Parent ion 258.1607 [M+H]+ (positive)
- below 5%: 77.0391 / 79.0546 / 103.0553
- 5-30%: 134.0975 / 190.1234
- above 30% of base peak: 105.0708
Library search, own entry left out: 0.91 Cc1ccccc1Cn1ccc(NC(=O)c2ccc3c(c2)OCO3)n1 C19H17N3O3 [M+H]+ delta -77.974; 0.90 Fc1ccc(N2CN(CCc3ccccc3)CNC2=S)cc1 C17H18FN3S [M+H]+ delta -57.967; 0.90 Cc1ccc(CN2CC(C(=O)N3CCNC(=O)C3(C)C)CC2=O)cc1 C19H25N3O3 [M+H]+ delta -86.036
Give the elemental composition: C15H19N3O
Annotated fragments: 190.1234 C12H16NO+, 134.0975 C9H12N+, 105.0708 C8H9+
Please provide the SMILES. c1(CC(=O)NCCCn2ccnc2)ccc(C)cc1
Instrument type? Bruker timsTOF Pro 2
Which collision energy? 40 eV
Collision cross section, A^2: 161.3
